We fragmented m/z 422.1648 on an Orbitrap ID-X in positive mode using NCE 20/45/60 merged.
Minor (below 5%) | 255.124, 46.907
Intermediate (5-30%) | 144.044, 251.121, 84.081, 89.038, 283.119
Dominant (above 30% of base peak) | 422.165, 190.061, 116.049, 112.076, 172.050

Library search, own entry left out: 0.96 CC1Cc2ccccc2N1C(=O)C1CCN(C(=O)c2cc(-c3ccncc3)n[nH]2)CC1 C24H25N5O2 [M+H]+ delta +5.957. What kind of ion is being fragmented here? [M+H]+. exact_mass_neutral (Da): 421.1572. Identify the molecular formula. C22H23N5O2S. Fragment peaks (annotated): 251.121 C13H19N2OS+; 172.050 C9H6N3O+; 144.044 C9H6NO+; 116.049 C8H6N+; 112.076 C6H10NO+. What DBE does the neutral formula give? 14. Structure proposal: CSc1cccc(NC(=O)C2CCN(C(=O)c3cc(-c4ccncc4)n[nH]3)CC2)c1. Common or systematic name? N-[3-(METHYLSULFANYL)PHENYL]-1-[5-(PYRIDIN-4-YL)-1H-PYRAZOLE-3-CARBONYL]PIPERIDINE-4-CARBOXAMIDE.
